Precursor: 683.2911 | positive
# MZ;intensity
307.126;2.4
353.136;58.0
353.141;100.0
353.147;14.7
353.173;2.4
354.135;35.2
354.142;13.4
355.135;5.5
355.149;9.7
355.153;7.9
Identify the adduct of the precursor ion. [2M+Na]+. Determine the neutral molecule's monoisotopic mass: 330.1514. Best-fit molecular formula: C17H22N4OS. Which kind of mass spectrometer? Bruker timsTOF Pro 2. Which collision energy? 60 eV. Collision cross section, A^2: 246.0.
